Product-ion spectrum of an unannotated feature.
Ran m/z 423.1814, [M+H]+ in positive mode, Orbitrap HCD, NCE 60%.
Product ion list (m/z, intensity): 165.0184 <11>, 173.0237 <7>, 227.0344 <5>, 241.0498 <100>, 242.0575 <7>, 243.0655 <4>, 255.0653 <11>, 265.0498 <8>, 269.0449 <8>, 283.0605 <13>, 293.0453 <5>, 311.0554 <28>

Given [M+H]+, one obtains M = 423.1814 - 1.0073 = 422.1741 Da.
Got 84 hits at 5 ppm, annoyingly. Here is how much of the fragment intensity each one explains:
C13H29F2N4O7P -0.2 ppm, 61%
C10H28ClFN10O3S +0.5 ppm, 65%
C18H26N6O4S +1.2 ppm, 96%
C16H28F2N6OS2 +1.7 ppm, 96%
C25H26O6 +2.8 ppm, 100%
Going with C25H26O6 here - most fragments fit it, +2.8 ppm off, RDBE 13.
Assigned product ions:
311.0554 C17H11O6+, loss of C8H16
293.0453 C17H9O5+, loss of C8H18O
283.0605 C16H11O5+, loss of C9H16O
269.0449 C15H9O5+, loss of C10H18O
265.0498 C16H9O4+, loss of C9H18O2
255.0653 C15H11O4+, loss of C10H16O2
243.0655 C14H11O4+, loss of C11H16O2
242.0575 C14H10O4+, loss of C11H17O2
241.0498 C14H9O4+, loss of C11H18O2
Proposed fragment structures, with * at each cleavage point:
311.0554 *Cc1c(-c2ccc(O)cc2O)oc2c(C*)c(O)cc(O)c2c1=O
Compound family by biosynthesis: Shikimates and Phenylpropanoids; Flavonoids; Flavones
Hit: Mulberrin, C25H26O6, CC(C)=CCc1c(-c2ccc(O)cc2O)oc2c(CC=C(C)C)c(O)cc(O)c2c1=O
A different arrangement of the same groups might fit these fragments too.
